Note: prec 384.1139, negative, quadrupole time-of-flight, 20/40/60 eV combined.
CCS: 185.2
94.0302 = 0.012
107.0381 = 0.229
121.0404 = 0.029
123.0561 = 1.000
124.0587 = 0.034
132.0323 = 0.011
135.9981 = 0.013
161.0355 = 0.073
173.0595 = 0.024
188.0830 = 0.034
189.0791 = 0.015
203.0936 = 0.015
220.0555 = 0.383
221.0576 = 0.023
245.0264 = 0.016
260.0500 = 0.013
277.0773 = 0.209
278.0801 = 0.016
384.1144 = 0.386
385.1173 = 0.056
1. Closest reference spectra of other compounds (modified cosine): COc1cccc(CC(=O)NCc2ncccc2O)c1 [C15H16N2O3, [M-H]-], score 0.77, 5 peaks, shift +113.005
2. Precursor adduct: [M-H]-
3. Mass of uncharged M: 385.1209
4. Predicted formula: C18H19N5O3S
5. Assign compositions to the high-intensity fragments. 277.0773 C12H13N4O2S-; 220.0555 C10H10N3OS-; 188.0830 C10H10N3O-; 123.0561 C6H7N2O-
6. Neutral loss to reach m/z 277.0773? C6H5NO
7. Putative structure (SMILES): COc1ccc(-n2c(C)nnc2SCC(=O)NCc2ncccc2O)cc1
